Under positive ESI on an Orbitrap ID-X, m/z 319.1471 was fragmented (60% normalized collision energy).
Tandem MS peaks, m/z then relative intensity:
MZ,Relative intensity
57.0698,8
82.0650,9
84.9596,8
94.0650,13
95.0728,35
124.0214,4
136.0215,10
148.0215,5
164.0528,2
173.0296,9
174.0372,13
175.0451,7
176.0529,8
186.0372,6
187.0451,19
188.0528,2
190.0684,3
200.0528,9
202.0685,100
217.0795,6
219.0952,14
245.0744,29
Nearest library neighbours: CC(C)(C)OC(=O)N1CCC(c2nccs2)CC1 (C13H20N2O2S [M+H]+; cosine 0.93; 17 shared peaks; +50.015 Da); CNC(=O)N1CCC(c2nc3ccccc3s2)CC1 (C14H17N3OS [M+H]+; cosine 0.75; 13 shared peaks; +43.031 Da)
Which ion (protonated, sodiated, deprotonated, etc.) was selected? [M+H]+
Formula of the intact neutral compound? C17H22N2O2S
Note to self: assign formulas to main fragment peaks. 245.0744 C13H13N2OS+; 202.0685 C12H12NS+; 95.0728 C6H9N+
List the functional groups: carbamate, benzene ring, piperidine, thiazole
Predicted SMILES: CC(C)(C)OC(=O)N1CCC(c2nc3ccccc3s2)CC1
